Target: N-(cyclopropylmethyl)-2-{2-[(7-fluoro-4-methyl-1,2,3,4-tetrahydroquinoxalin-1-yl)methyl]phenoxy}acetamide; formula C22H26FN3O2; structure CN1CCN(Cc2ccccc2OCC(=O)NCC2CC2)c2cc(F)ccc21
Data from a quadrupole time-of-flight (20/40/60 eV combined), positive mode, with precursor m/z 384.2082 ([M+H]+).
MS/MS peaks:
ion 91.0554: 32
ion 107.0502: 90
ion 118.0660: 22
ion 146.0619: 46
ion 150.0591: 23
ion 151.0676: 220
ion 164.0718: 476
ion 165.0824: 355
ion 166.0909: 1000
ion 179.0990: 46
ion 218.1185: 275
ion 384.2088: 778
